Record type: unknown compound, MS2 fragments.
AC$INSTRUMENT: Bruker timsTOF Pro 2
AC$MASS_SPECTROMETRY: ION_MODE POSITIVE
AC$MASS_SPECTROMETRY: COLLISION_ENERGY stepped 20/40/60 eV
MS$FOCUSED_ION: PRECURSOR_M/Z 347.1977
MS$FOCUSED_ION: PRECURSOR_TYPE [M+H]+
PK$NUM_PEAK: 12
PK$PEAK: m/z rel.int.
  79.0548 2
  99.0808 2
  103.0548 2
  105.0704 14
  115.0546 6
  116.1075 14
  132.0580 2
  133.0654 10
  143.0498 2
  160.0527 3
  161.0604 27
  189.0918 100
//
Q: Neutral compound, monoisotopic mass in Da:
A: 346.1893
Q: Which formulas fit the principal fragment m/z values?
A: 189.0918 C12H13O2+; 161.0604 C10H9O2+; 133.0654 C9H9O+; 116.1075 C6H14NO+; 115.0546 C9H7+; 105.0704 C8H9+
Q: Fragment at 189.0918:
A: C12H13O2+
Q: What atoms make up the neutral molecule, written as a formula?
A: C19H26N2O4
Q: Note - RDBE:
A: 8
Q: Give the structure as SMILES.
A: CCOc1cccc2cc(C(C)NC(=O)NC3CCOC(C)C3)oc12
